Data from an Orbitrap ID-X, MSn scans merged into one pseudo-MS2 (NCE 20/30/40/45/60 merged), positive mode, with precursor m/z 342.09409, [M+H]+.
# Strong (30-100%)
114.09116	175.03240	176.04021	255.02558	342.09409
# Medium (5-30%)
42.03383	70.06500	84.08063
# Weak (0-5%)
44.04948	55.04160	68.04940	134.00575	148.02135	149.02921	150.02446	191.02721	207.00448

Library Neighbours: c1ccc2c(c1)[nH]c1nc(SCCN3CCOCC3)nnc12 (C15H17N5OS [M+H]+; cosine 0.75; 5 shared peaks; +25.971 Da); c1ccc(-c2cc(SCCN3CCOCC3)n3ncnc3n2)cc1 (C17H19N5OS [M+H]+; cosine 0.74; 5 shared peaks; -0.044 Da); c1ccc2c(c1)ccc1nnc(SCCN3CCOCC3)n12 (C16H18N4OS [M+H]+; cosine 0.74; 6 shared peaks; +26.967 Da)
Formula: C14H19N3O3S2
Groups: sulfone; tertiary amine; benzene ring; morpholine; thiazole
Smiles: CS(=O)(=O)c1cccc2sc(NCCN3CCOCC3)nc12
